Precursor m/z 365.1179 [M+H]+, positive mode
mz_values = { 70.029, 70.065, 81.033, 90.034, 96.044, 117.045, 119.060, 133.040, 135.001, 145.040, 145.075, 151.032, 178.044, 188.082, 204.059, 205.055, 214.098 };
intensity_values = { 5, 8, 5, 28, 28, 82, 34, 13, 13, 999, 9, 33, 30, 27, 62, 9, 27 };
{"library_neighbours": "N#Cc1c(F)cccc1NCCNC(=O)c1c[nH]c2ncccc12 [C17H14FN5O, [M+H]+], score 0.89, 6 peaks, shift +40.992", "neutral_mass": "364.1106", "candidate_formulas": "C18H16N6OS (0.0 ppm), C16H26FO2PS2 (+2.8 ppm), C11H19F3N2O8 (+3.5 ppm), C20H17ClN4O (+4.2 ppm), C15H14F6N4 (-4.5 ppm); 60 CHNOPSFCl formulas within 5 ppm", "formula": "C18H16N6OS", "fragments": "204.059 C10H10N3S+, 145.040 C8H5N2O+, 119.060 C7H7N2+, 117.045 C7H5N2+", "name": "1-{imidazo[1,2-a]pyridine-3-carbonyl}-4-{thieno[3,2-d]pyrimidin-4-yl}piperazine", "smiles": "O=C(c1cnc2ccccn12)N1CCN(c2ncnc3ccsc23)CC1", "instrument": "Orbitrap ID-X", "collision_energy": "NCE 60"}
